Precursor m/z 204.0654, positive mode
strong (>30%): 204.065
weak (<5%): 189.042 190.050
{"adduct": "[M+H]+", "candidate_formulas": "C9H11F2NS (+0.5 ppm), C11H9NO3 (-0.6 ppm), C6H10ClN5O (+3.6 ppm), C5H10N5O2P (+4.5 ppm)", "formula": "C11H9NO3", "class": "Organoheterocyclic compounds / Quinolines and derivatives", "smiles": "COc1cc(C(=O)O)c2ccccc2n1", "instrument": "Orbitrap ID-X", "collision_energy": "20% (normalized)"}
